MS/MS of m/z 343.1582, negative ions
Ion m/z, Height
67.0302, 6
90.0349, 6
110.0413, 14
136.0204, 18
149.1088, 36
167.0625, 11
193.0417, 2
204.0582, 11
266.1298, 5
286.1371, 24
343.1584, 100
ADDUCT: [M-H]-
NEUTRAL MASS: 344.1649
FORMULA: C18H21FN4O2
FRAGMENTS: 286.1371 C16H17FN3O-, 167.0625 C8H8FN2O-, 149.1088 C9H13N2-, 136.0204 C7H3FNO-, 110.0413 C6H5FN-
GROUPS: amide; benzene ring; pyrazole; aryl fluoride
SMILES: CNC(=O)c1cc(NC(=O)c2cnn(C3CCCCC3)c2)ccc1F
INSTRUMENT: Bruker timsTOF Pro 2
COLLISION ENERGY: stepped 20/40/60 eV
CCS: 196.6
